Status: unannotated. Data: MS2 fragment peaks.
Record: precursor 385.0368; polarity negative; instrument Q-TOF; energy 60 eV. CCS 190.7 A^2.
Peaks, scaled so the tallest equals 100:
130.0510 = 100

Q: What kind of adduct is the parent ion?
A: [M-H]-
Q: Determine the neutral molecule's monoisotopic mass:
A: 386.0436
Q: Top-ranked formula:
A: C16H16Cl2N2O5
Q: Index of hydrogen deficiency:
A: 9
Q: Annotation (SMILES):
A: O=C(O)C1CN(C(=O)C2CCN(c3cc(Cl)ccc3Cl)C2=O)CCO1
Q: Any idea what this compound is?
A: 4-[1-(2,5-dichlorophenyl)-2-oxopyrrolidine-3-carbonyl]morpholine-2-carboxylic acid
